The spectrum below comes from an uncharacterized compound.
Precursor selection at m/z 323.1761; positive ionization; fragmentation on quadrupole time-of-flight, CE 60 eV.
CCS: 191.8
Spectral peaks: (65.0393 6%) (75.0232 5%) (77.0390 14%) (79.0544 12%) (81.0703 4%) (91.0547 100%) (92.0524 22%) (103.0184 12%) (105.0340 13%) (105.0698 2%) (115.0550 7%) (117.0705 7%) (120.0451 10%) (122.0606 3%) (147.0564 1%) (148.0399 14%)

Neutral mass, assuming [M+H]+: 323.1761 - 1.0073 = 322.1688 Da.
Candidates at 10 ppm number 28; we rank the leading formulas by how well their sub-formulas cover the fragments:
C17H23FN2O3 -1.4 ppm, 90%
C20H22N2O2 +2.2 ppm, 90%
C17H26N2O2S -8.3 ppm, 90%
C13H19FN8O +6.9 ppm, 84%
Coverage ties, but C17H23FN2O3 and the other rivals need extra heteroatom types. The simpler C20H22N2O2 is right (+2.2 ppm; RDBE 11).
Subformula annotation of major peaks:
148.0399 C8H6NO2+, loss of C12H17N
105.0340 C7H5O+, loss of C13H18N2O; benzoyl
91.0547 C7H7+, loss of C13H16N2O2; benzyl/tropylium
79.0544 C6H7+, loss of C14H16N2O2
77.0390 C6H5+, loss of C14H18N2O2; phenyl
Substructure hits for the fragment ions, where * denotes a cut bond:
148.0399 *C(=O)c1cccc(C(N)=O)c1
91.0547 *C(*)c1ccccc1
79.0544 *c1ccccc1
77.0390 *c1ccccc1
These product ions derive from NC(=O)c1cccc(C(=O)NC2CCC(c3ccccc3)CC2)c1, molecular formula C20H22N2O2.
